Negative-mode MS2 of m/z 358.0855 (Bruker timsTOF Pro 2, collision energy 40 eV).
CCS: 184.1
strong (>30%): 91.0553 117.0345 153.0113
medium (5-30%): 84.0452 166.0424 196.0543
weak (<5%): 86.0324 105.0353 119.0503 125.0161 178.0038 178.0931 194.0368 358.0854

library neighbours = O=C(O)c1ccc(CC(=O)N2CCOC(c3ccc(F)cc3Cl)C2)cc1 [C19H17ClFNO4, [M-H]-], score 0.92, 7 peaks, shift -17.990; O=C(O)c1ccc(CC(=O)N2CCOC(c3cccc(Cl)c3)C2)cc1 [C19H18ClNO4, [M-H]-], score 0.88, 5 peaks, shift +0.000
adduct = [M-H]-
neutral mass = 359.0924
candidate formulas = C19H18ClNO4 (+0.9 ppm), C12H15ClF5N5 (-2.3 ppm), C9H19ClFN7O3S (-4.1 ppm), C20H16F3NS (-7.7 ppm); 105 CHNOPSFCl formulas within 10 ppm
formula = C19H18ClNO4
smiles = C(=O)(O)c1ccc(CC(=O)N2CCOC(c3ccccc3Cl)C2)cc1
